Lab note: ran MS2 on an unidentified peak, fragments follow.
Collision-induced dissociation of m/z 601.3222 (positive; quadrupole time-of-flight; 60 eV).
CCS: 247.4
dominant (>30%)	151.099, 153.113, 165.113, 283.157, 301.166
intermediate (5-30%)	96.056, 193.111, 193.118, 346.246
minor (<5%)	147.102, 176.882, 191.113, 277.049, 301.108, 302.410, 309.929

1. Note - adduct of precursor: [2M+H]+
2. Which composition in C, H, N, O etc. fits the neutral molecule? C16H20N4O2
3. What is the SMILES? Cc1ccc(OCC(=O)N2CCC(c3nnc[nH]3)CC2)cc1
